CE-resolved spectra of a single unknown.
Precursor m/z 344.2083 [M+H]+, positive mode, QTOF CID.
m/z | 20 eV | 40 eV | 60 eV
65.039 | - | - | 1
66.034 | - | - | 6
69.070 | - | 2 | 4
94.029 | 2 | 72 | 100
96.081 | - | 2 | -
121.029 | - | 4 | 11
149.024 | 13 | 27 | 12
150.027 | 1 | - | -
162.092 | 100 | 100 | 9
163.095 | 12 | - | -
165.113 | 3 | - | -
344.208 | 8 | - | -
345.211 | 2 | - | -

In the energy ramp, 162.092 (C10H12NO+) starts as the base peak and 94.029 (C5H4NO+) ends as it.
{"formula": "C18H25N5O2", "smiles": "C1(O)(Cn2ccnn2)CCCN(C(=O)c2cccn2C2CCCC2)C1"}
